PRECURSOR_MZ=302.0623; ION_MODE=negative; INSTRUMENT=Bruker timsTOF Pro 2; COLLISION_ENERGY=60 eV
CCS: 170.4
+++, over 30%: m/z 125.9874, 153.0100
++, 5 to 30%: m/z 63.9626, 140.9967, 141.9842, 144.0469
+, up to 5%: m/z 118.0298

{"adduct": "[M-H]-", "fragments": "125.9874 C6H3ClO-; 63.9626 O2S-", "formula": "C13H18ClNO3S", "smiles": "COc1cc(S(=O)(=O)NC2CCCCC2)ccc1Cl"}
